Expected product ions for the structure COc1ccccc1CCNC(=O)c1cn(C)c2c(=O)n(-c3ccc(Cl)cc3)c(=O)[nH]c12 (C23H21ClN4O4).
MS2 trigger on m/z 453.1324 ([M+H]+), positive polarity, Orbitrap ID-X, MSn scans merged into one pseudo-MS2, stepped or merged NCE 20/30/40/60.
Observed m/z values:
[
53.0022 | 125 [C3HO+]
67.0178 | 193
77.0385 | 67 [C6H5+]
79.0541 | 52 [C6H7+]
93.0447 | 39
94.0287 | 264
103.0542 | 53 [C8H7+]
105.0698 | 90 [C8H9+]
121.0396 | 70
129.0101 | 47
135.0802 | 140 [C9H11O+]
139.0058 | 70
149.0345 | 631 [C7H5N2O2+]
167.0451 | 903
197.0221 | 47
223.0741 | 80
302.0327 | 754 [C14H9ClN3O3+]
320.0432 | 1000
453.1331 | 128 [C23H22ClN4O4+]
]
